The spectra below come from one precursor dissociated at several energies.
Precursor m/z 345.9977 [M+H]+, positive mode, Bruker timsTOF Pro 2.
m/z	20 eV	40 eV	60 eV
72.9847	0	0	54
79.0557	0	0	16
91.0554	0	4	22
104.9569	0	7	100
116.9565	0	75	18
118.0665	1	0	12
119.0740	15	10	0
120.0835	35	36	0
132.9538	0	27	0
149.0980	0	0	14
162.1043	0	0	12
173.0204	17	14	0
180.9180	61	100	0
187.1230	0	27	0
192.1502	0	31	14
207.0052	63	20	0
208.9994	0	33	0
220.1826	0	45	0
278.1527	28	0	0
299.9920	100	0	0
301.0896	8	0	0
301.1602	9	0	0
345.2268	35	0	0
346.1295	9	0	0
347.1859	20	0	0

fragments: 299.9920 C12H11ClNO2S2+, 180.9180 C4H2ClO2S2+, 119.0740 C8H9N+, 118.0665 C8H8N+, 116.9565 C4H2ClS+, 91.0554 C7H7+, 79.0557 C6H7+
formula: C13H12ClNO4S2
smiles: O=C(O)C(Cc1ccccc1)NS(=O)(=O)c1ccc(Cl)s1
name: (2R)-2-(5-chlorothiophene-2-sulfonamido)-3-phenylpropanoic acid
